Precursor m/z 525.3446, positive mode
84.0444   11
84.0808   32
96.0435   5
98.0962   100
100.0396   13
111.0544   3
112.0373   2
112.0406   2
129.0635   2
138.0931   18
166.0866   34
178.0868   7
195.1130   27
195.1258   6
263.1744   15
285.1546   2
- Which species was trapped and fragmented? [2M+H]+
- What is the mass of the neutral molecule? 262.1681
- From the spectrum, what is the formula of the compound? C15H22N2O2
- Precursor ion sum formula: C30H45N4O4+
- SMILES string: O=C(C1CC(=O)N(C2CCCC2)C1)N1CC2(CC2)C1
- Which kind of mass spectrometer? Bruker timsTOF Pro 2
- Energy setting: 60 eV
- Collision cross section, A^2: 236.7
